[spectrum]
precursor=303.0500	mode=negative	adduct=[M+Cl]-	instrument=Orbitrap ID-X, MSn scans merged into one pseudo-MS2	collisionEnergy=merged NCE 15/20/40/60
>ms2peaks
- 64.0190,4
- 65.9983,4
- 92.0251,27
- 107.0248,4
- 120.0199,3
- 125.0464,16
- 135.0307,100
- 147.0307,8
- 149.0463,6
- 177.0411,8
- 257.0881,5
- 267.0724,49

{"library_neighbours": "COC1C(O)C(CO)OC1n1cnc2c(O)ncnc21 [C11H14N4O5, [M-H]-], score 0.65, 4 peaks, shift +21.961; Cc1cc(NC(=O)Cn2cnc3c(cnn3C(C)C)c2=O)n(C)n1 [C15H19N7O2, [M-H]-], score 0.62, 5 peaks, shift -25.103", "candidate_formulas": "C10H12N4O5 (-0.6 ppm), C13H17ClN2S (+1.9 ppm), C11H16N4S2 (-3.9 ppm), C7H13FN4O6 (-4.9 ppm); 16 CHNOPSFCl formulas within 5 ppm", "formula": "C10H12N4O5", "fragments": "267.0724 C10H11N4O5-; 177.0411 C7H5N4O2-; 149.0463 C6H5N4O-; 147.0307 C6H3N4O-; 135.0307 C5H3N4O-; 120.0199 C5H2N3O-", "groups": "alcohol, pyrazole, pyrimidine", "smiles": "Oc1ncnc2c1cnn2C1OC(CO)C(O)C1O"}
